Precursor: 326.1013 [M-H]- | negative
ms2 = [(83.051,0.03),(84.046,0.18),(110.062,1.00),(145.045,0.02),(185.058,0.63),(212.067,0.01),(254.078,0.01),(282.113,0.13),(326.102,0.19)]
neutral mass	327.1082
formula	C16H16F3NO3
precursor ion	C16H15F3NO3-
fragments	282.113 C15H15F3NO-; 185.058 C10H8F3-; 110.062 C6H8NO-; 84.046 C4H6NO-
rdbe	8
groups	carboxylic acid; amide; benzene ring; pyrrolidine; trifluoromethyl
name	1-{3-[3-(trifluoromethyl)phenyl]pyrrolidine-1-carbonyl}cyclopropane-1-carboxylic acid
smiles	O=C(O)C1(C(=O)N2CCC(c3cccc(C(F)(F)F)c3)C2)CC1
instrument	Bruker timsTOF Pro 2
collision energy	20 eV
ccs	175.5
